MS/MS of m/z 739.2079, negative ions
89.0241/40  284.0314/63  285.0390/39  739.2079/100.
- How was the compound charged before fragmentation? [M-H]-
- Which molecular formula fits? C33H40O19
- Class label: Flavonoids / Flavonoid glycosides
- How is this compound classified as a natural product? Shikimates and Phenylpropanoids > Flavonoids
- Proposed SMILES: CC1OC(OCC2OC(Oc3c(-c4ccc(O)cc4)oc4cc(O)cc(O)c4c3=O)C(OC3OC(C)C(O)C(O)C3O)C(O)C2O)C(O)C(O)C1O
- What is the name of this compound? Clitorin
- From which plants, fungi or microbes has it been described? Lysimachia nummularia, Lysimachia fortunei, among others
- Instrument: Orbitrap ID-X
- Which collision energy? NCE 20%
